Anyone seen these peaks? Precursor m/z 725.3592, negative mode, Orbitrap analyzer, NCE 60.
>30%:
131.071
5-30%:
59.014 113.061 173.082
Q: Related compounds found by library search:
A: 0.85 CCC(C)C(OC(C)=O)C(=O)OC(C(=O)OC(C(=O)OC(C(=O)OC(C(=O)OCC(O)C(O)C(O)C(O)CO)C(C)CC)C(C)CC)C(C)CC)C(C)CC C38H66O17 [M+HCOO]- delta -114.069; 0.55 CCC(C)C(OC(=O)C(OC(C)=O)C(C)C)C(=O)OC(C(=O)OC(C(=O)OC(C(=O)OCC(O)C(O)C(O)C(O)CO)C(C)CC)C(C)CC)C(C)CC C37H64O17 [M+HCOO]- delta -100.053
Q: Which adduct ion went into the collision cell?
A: [M+HCOO]-
Q: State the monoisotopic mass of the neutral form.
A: 680.3619
Q: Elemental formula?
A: C32H56O15
Q: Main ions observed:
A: 173.082 C8H13O4-, 131.071 C6H11O3-, 113.061 C6H9O2-, 59.014 C2H3O2-
Q: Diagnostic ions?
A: 59.014 = acetate or sugar cross-ring ion
Q: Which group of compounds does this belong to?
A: Peptidomimetics / Depsipeptides
Q: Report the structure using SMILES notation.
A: CCC(C)C(OC(C)=O)C(=O)OC(C(=O)OC(C(=O)OC(C(=O)OCC(O)C(O)C(O)C(O)CO)C(C)CC)C(C)CC)C(C)CC
